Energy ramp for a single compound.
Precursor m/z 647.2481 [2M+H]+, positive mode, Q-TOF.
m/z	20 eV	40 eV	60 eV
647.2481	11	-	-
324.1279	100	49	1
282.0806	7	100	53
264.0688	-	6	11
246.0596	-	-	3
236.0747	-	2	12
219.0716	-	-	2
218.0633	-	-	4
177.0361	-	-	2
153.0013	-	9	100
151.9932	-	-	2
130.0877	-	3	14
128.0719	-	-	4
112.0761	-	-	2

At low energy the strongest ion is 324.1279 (C16H22NO4S+), but at high energy 153.0013 (C7H5O2S+) outgrows it.
fragments: 324.1279 C16H22NO4S+, 282.0806 C13H16NO4S+, 264.0688 C13H14NO3S+, 236.0747 C12H14NO2S+, 153.0013 C7H5O2S+, 130.0877 C6H12NO2+
formula: C16H21NO4S
smiles: CC(C)S(=O)c1ccc(C(=O)N2CCC(C)(C(=O)O)C2)cc1
name: 3-methyl-1-[4-(propane-2-sulfinyl)benzoyl]pyrrolidine-3-carboxylic acid
